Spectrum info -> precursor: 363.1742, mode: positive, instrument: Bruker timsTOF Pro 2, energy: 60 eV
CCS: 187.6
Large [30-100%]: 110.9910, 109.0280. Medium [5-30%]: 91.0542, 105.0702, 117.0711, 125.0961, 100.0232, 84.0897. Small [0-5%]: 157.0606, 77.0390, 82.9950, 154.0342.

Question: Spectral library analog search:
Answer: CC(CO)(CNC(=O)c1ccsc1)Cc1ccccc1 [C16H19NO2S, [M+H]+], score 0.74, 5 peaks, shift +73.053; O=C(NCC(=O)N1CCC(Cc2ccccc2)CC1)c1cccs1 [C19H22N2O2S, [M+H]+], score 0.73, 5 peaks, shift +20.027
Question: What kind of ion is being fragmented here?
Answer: [M+H-H2O]+
Question: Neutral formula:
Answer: C19H28N2O4S
Question: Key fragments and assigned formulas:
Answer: 125.0961 C8H13O+, 110.9910 C5H3OS+, 109.0280 C6H5O2+, 105.0702 C8H9+, 100.0232 C4H6NS+, 91.0542 C7H7+, 82.9950 C4H3S+
Question: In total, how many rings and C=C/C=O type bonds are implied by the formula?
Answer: 7
Question: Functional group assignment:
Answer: carboxylic acid, amide, thiophene
Question: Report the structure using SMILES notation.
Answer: CC(C)CC(C)(CC(=O)O)C(=O)N1CCCN(C(=O)c2ccsc2)CC1
